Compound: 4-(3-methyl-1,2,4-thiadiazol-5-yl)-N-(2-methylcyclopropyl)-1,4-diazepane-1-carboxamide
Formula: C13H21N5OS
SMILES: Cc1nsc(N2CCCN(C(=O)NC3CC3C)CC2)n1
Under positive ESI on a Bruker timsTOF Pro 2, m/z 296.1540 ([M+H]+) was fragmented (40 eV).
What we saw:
# abundant [above 30% of base peak]
197.050 / 225.080 / 156.060 / 128.028 / 142.044
# less abundant [5-30%]
199.102 / 157.044 / 115.034 / 141.049 / 101.017 / 113.017 / 88.022 / 156.023 / 183.071 / 182.075 / 70.029 / 154.044 / 73.011 / 199.046 / 74.006
